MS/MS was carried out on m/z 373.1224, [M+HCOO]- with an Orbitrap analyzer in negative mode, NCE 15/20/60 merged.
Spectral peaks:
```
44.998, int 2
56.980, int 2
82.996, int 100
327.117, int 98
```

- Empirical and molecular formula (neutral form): C18H20N2O2S
- Predicted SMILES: CC1CCN(C(=O)c2cccc(NC(=O)c3cccs3)c2)CC1
- Name: N-{3-[(4-methylpiperidin-1-yl)carbonyl]phenyl}thiophene-2-carboxamide
